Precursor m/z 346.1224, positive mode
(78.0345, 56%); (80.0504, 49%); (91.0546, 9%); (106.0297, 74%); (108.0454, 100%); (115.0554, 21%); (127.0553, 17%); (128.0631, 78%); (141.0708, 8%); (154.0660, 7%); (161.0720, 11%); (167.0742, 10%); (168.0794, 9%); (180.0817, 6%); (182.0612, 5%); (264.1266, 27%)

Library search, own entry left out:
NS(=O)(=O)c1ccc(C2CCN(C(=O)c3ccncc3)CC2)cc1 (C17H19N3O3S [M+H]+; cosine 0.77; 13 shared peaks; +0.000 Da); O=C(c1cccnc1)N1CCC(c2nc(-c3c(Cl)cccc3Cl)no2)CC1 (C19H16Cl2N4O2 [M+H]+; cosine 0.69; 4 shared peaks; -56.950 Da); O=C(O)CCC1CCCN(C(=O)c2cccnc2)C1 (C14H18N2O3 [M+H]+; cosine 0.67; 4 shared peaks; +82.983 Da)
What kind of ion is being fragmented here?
[M+H]+
Chemical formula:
C17H19N3O3S
Predicted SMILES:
C1CC(c2ccc(S(N)(=O)=O)cc2)CCN1C(=O)c1cccnc1
Annotated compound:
4-[1-(pyridine-3-carbonyl)piperidin-4-yl]benzene-1-sulfonamide
Which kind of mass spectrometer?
Bruker timsTOF Pro 2
Collision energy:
60 eV
Collision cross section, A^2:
171.2
